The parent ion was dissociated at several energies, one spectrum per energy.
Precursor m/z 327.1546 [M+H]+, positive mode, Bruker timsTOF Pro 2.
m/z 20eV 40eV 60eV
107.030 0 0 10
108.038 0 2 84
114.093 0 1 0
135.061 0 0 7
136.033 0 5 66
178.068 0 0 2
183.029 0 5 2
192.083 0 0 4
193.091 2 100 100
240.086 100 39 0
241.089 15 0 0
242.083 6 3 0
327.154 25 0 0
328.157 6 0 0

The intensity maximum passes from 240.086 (C12H15FNOS+) at low energy to 193.091 (C11H12FNO+) at high energy.
Annotate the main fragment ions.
240.086 C12H15FNOS+, 193.091 C11H12FNO+, 136.033 C8H5FO+, 108.038 C7H5F+
Based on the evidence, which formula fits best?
C16H23FN2O2S
Proposed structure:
C1COCCN1CCN(C)C(=O)c1ccc(F)c(CSC)c1
